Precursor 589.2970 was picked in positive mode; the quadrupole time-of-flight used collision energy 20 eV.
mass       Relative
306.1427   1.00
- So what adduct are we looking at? [2M+Na]+
- Based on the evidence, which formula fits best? C13H21N3O4
- Identify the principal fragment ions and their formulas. 306.1427 C13H21N3NaO4+
